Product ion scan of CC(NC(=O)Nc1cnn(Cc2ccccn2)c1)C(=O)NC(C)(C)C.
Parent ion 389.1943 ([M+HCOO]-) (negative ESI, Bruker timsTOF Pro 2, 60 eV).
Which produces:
m/z  RelativeIntensity  annotation
81.0335  10  C5H5O-
126.0921  27  C7H12NO-
143.1152  13
143.1192  100  C7H15N2O-
169.1010  19
